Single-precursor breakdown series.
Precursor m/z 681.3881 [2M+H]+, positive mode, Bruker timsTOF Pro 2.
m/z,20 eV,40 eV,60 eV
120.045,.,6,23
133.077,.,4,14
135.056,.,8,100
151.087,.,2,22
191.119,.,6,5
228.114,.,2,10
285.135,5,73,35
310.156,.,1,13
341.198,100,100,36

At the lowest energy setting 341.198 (C19H25N4O2+) is the base peak; at the highest, 135.056 (C7H7N2O+) is.
Question: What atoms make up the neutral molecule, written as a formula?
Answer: C19H24N4O2
Question: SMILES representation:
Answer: CNC(=O)c1ccc(NC(=O)c2cc(C3CC3)n(C(C)(C)C)n2)cc1
Question: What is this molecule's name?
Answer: 1-tert-butyl-5-cyclopropyl-N-[4-(methylcarbamoyl)phenyl]-1H-pyrazole-3-carboxamide
